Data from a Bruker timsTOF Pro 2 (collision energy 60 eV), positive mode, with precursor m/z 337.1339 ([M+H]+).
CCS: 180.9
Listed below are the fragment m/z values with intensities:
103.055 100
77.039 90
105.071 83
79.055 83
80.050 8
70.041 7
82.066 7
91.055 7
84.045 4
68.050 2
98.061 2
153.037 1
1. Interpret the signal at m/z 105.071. C8H9+
2. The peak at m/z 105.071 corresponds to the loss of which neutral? C7H12N4O3S
3. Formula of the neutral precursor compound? C15H20N4O3S
4. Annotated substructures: alcohol, sulfonamide, benzene ring, pyrrolidine
5. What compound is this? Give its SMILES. CCc1cccc(S(=O)(=O)N2CCC(O)(Cn3ccnn3)C2)c1
